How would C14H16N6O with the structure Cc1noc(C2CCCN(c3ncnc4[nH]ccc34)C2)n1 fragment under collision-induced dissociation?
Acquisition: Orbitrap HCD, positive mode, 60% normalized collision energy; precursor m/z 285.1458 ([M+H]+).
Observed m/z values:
[56.0492,20]
[67.0539,63]
[93.0443,19]
[118.0396,45]
[135.0662,15]
[136.0502,85]
[147.0662,67]
[148.0739,14]
[159.0661,25]
[161.0818,24]
[173.0819,100]
[201.1131,48]
